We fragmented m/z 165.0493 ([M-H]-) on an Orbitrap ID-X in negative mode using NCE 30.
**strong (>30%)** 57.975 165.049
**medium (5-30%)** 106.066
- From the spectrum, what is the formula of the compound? C8H10N2S
- Resolved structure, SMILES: N=C(S)c1ccnc(CC)c1
- Known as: ethionamide
